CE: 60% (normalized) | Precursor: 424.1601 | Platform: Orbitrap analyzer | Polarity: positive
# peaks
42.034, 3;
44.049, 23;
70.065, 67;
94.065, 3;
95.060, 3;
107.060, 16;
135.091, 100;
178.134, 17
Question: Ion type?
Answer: [M+H]+
Question: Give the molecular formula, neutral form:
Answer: C22H22FN5OS
Question: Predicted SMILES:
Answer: Cc1[nH]ncc1C1CCN(Cc2nc3cc(-c4ccc(F)cc4)sc3c(=O)[nH]2)CC1
